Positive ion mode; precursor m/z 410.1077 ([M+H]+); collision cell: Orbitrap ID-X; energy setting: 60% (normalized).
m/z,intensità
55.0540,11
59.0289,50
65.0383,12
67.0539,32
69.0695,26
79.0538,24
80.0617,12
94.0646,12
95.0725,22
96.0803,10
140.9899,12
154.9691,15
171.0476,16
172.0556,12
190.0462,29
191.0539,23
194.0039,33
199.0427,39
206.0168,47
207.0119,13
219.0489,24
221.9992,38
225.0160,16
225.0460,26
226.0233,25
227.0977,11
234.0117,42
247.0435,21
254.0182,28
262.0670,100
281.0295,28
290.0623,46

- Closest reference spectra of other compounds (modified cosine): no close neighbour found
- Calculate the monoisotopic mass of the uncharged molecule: 409.1005
- Best-fit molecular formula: C19H18ClF2N3O3
- Major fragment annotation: 290.0623 C15H10F2NO3+, 281.0295 C13H8ClF2N2O+, 254.0182 C12H7ClF2NO+, 234.0117 C12H6ClFNO+, 226.0233 C11H7ClF2N+, 69.0695 C5H9+, 67.0539 C5H7+, 59.0289 C3H4F+
- Anyone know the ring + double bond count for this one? 11
- Name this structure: Sitafloxacin
- Write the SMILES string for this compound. NC1CN(c2c(F)cc3c(=O)c(C(=O)O)cn(C4CC4F)c3c2Cl)CC12CC2
